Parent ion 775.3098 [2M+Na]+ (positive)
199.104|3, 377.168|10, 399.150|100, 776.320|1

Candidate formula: C20H22F2N2O3
Which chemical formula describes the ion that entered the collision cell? C40H44F4N4NaO6+
Top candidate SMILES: COc1cccc(OC)c1CC(=O)N1CCN(c2c(F)cccc2F)CC1
Which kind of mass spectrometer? Bruker timsTOF Pro 2
Energy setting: stepped 20/40/60 eV
Collision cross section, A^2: 281.8
